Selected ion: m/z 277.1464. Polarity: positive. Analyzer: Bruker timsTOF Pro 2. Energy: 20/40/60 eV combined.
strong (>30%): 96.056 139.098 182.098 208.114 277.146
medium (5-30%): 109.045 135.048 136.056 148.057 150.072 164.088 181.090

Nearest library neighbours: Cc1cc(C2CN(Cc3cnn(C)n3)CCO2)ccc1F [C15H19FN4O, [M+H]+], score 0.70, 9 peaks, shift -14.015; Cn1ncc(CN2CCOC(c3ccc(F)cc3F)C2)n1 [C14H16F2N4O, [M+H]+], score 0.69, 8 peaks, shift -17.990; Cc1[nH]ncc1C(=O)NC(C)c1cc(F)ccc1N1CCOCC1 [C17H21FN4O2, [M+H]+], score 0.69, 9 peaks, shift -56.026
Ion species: [M+H]+
Which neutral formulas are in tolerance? C14H17FN4O (+1.8 ppm), C14H25FS2 (+3.4 ppm), C9H17F5N4 (+6.5 ppm), C15H26Cl2 (-7.4 ppm); 16 CHNOPSFCl formulas within 10 ppm
What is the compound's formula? C14H17FN4O
Anything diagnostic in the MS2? 109.045 = fluorobenzyl
Write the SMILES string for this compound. CC(c1nnc[nH]1)N1CCOC(c2cccc(F)c2)C1
